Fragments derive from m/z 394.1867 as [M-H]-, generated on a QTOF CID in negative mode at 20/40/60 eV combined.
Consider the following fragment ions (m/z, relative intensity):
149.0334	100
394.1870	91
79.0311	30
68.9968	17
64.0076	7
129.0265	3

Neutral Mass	395.1933
Precursor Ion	C19H23F3N5O-
Formula	C19H24F3N5O
Rdbe	9
Groups	amide; tertiary amine; benzene ring; piperazine; pyrazole; trifluoromethyl
Smiles	CN1CCN(Cc2ccccc2)C(CNC(=O)c2cc(C(F)(F)F)nn2C)C1
